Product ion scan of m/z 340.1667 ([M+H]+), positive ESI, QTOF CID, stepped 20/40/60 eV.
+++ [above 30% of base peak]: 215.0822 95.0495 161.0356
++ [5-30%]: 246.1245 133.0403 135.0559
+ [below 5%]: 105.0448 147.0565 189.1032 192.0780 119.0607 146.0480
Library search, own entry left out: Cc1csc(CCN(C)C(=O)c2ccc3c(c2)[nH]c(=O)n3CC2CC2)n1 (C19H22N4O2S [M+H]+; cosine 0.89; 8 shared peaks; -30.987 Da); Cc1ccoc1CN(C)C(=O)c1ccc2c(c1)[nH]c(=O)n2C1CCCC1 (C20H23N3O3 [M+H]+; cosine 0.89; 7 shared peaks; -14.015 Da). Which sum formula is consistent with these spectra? C19H21N3O3. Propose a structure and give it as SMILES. c12ccc(C(=O)N(C)Cc3ccc(C)o3)cc1[nH]c(=O)n2CC1CC1.
